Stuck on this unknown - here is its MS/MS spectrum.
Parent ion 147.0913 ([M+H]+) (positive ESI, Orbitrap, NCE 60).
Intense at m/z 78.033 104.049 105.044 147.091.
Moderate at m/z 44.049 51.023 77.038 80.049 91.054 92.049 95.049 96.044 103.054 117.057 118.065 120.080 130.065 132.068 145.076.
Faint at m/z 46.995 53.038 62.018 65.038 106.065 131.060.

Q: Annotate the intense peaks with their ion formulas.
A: 105.044 C6H5N2+, 104.049 C7H6N+, 78.033 C5H4N+
Q: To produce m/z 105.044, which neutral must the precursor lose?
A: C3H6
Q: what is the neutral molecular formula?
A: C9H10N2
Q: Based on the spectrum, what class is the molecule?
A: Organoheterocyclic compounds / Pyridines and derivatives
Q: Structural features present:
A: pyridine
Q: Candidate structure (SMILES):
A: c1cncc(C2=NCCC2)c1
Q: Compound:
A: Myosmine
Q: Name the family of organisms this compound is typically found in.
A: Solanaceae
